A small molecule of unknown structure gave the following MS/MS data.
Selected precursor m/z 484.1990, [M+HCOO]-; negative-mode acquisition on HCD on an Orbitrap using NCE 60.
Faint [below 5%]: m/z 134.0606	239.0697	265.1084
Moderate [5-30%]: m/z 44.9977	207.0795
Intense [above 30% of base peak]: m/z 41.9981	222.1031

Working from [M+HCOO]-: M = 484.1990 - 44.9982 = 439.2008 Da.
formula_candidates=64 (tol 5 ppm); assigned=C26H25N5O2; error=-0.1 ppm; rdbe=17
Main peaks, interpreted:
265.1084 C15H13N4O-, loss of C12H13NO3
222.1031 C14H12N3-, loss of C13H14N2O4
134.0606 C8H8NO-, loss of C19H18N4O3
41.9981 CNO-, loss of C26H26N4O3; cyanate
Solution: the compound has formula C26H25N5O2 and SMILES CC(=O)N1CCC(NC(=O)c2cc(-c3ccccc3)nc3c2c(C)nn3C)c2ccccc21.
Because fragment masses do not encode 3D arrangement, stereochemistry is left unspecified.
